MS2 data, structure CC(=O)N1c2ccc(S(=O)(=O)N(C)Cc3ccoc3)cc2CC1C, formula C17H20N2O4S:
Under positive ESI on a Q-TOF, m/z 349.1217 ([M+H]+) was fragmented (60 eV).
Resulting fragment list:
  m/z (Th)      Abund
=====================
   81.0335        100
  118.0653         25
  168.0814         18
  130.0657         15
  162.0914         12
  117.0577         12
  228.1011         11
  131.0734         11
  148.0757         11
  196.0753         10
  146.0967          9
  144.0813          9
  132.0806          8
  145.0895          6
  199.0980          6
  184.1114          6
  167.0734          5
  156.0819          5
  184.0763          5
  183.1053          5
Ion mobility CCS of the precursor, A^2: 182.3
